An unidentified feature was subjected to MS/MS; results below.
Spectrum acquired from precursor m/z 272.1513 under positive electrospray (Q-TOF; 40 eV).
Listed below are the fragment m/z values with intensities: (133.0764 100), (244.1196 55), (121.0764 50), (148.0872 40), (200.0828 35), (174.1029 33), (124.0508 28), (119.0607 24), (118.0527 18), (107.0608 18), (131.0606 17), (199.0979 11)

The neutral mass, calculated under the [M+H]+ assumption, is 272.1513 - 1.0073 = 271.1440 Da.
Formula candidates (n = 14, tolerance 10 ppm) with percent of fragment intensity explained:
C6H19ClFN9 +1.6 ppm, 71%
C11H18FN5O2 -1.6 ppm, 65%
C14H17N5O +2.6 ppm, 100%
C12H22N3O2P -3.5 ppm, 65%
C14H17N5O was retained as the molecular formula: +2.6 ppm, RDBE 9, best fragment agreement.
Diagnostic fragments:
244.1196 C12H14N5O+, loss of ethylene (C2H4)
174.1029 C10H12N3+, loss of C4H6N2O
148.0872 C8H10N3+, loss of C6H8N2O
133.0764 C8H9N2+, loss of C6H9N3O
124.0508 C5H6N3O+, loss of C9H12N2
121.0764 C7H9N2+, loss of C7H9N3O
119.0607 C7H7N2+, loss of C7H11N3O
Assign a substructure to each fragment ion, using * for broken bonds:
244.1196 *Oc1cc(N2CCC(c3cnccn3)C2)ncn1
148.0872 *N1CCC(c2cnccn2)C1
133.0764 *CCC(C*)c1cnccn1
Taken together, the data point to 4-ethoxy-6-[3-(pyrazin-2-yl)pyrrolidin-1-yl]pyrimidine (C14H17N5O; CCOc1cc(N2CCC(c3cnccn3)C2)ncn1).
